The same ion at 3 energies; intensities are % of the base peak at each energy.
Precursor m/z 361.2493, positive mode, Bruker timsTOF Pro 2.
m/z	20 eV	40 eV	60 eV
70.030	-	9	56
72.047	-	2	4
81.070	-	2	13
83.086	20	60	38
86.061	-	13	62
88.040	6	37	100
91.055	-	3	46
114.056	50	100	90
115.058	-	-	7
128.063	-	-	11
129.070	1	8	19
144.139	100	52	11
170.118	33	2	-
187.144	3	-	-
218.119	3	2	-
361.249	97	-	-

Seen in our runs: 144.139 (C8H18NO+) tops the low-energy scan, 88.040 (C3H6NO2+) tops the high-energy scan.
State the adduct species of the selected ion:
[M+H]+
Can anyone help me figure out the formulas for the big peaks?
170.118 C9H16NO2+, 144.139 C8H18NO+, 129.070 C10H9+, 128.063 C10H8+, 114.056 C5H8NO2+, 91.055 C7H7+, 88.040 C3H6NO2+, 86.061 C4H8NO+
Which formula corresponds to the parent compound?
C21H32N2O3
What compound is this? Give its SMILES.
CC(C)CC1COCCN1C(=O)NCC1(c2ccccc2)CCOCC1
